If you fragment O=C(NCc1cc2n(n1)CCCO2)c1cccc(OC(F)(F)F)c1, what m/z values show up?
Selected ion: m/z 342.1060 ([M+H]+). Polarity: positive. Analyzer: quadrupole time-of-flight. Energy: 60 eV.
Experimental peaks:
Product m/z: 67.0178, 71.0604, 75.0229, 80.0130, 95.0295, 97.0397, 109.0401, 137.0715, 161.0216, 189.0185
Height: 4, 5, 2, 3, 13, 5, 3, 100, 4, 4
ion: -, -, C6H3+, C4H2NO+, -, C4H5N2O+, C5H5N2O+, -, C7H4F3O+, -
Ion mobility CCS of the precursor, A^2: 178.4
